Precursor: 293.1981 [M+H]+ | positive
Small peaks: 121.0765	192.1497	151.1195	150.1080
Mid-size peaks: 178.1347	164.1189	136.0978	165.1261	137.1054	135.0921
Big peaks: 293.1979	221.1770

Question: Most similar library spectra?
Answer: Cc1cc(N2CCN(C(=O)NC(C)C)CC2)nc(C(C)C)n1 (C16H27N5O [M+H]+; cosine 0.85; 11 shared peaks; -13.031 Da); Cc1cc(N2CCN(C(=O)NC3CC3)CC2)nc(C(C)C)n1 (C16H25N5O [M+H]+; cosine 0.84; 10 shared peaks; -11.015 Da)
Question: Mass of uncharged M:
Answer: 292.1899
Question: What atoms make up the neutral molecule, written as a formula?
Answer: C15H24N4O2
Question: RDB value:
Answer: 6
Question: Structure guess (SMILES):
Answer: Cc1cc(N2CCN(C(C)C(=O)O)CC2)nc(C(C)C)n1
Question: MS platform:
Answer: Bruker timsTOF Pro 2
Question: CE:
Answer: 20/40/60 eV combined
Question: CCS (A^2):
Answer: 176.2
